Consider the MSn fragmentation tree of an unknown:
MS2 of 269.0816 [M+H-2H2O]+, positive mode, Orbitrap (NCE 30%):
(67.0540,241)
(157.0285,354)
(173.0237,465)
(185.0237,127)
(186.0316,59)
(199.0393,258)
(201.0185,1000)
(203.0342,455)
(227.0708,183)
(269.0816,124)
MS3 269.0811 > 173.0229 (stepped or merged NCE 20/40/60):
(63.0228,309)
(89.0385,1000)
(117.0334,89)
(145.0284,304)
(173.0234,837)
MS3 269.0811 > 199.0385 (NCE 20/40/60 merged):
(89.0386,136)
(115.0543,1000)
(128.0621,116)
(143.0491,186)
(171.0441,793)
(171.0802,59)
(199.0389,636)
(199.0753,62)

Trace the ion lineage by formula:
C16H13O4+ -(C6H8O)-> C10H5O3+
C16H13O4+ -(C4H6O)-> C12H7O3+
Question: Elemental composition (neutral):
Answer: C16H16O6
Question: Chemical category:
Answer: Coumarins and derivatives / Furanocoumarins
Question: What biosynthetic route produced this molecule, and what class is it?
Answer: Shikimates and Phenylpropanoids; Coumarins; Furocoumarins
Question: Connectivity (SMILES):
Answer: CC(C)(O)C(O)COc1c2occc2cc2ccc(=O)oc12
Question: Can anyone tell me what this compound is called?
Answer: Heraclenol
